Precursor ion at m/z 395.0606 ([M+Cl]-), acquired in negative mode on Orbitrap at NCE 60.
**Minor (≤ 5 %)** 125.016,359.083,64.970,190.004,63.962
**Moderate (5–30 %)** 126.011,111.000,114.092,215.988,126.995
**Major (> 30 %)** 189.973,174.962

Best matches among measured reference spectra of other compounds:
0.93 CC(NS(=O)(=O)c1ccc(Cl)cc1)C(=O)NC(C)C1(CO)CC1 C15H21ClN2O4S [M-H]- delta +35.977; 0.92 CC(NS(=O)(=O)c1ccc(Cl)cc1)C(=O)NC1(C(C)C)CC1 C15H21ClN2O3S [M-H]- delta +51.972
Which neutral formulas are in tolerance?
C15H21ClN2O4S (+0.4 ppm), C14H13FN8OS (-1.4 ppm), C19H18FO4P (-4.1 ppm), C17H22Cl2O4 (+4.7 ppm); 61 CHNOPSFCl formulas within 5 ppm
Q: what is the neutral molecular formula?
C15H21ClN2O4S
Which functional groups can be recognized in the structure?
amide, alcohol, sulfonamide, benzene ring, aryl chloride
Output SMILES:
CC(NS(=O)(=O)c1ccc(Cl)cc1)C(=O)NCC1(O)CCCC1
